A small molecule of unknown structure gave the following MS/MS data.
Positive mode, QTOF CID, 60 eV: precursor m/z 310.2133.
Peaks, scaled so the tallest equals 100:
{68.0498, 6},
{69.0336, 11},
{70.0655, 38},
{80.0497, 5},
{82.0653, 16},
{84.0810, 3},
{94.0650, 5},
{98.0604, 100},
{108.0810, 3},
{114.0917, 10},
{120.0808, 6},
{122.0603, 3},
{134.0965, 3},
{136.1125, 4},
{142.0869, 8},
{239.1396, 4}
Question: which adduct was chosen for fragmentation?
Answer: [M+H]+
Question: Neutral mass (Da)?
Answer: 309.2052
Question: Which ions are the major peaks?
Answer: 142.0869 C7H12NO2+, 120.0808 C8H10N+, 114.0917 C6H12NO+, 98.0604 C5H8NO+, 82.0653 C5H8N+, 70.0655 C4H8N+, 69.0336 C4H5O+, 68.0498 C4H6N+
Question: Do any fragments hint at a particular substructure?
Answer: 70.0655 = pyrrolinium (proline/pyrrolidine immonium)
Question: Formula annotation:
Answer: C16H27N3O3
Question: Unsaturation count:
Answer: 5
Question: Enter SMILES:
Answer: COC1CC(CN2CCCC2)N(C(=O)CN2CCCC2=O)C1
